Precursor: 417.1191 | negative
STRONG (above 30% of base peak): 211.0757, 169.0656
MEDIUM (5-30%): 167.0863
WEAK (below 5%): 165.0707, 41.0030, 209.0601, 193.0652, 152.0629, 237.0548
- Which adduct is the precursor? [M-H]-
- Which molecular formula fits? C21H22O9
- What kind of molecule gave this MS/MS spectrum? Phenylpropanoids and polyketides / Stilbenes
- SMILES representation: O=C(OC1OC(CO)C(O)C(O)C1O)c1c(O)cc(O)cc1C=Cc1ccccc1
- Which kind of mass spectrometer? Orbitrap ID-X
- Collision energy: 60% (normalized)
